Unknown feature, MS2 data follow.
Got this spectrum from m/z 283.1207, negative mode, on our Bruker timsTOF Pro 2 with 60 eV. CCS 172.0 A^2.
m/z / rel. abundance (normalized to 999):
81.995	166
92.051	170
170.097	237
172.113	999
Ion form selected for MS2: [M-H]-
Elemental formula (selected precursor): C15H15N4O2-
Product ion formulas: 172.113 C12H14N-; 170.097 C12H12N-; 92.051 C6H6N-
What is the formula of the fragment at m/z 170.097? C12H12N-
Proposed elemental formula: C15H16N4O2
Functional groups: amide; benzene ring
Structure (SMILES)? O=C(c1nc(=O)[nH][nH]1)N1CC2(CCCC2)c2ccccc21
Proper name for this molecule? 5-({1',2'-dihydrospiro[cyclopentane-1,3'-indol]-1'-yl}carbonyl)-2,3-dihydro-1H-1,2,4-triazol-3-one
